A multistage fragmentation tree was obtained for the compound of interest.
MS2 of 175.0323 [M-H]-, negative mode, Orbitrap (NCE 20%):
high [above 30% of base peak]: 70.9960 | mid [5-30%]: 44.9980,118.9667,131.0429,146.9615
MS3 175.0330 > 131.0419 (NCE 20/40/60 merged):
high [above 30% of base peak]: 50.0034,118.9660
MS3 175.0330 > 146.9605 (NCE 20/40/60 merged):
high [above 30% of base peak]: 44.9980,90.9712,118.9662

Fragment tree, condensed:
C6H5F2N2O2- -(CO2)-> C5H5F2N2-
Give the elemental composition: C6H6F2N2O2
Elucidated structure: n1(C(F)F)nc(C(=O)O)cc1C
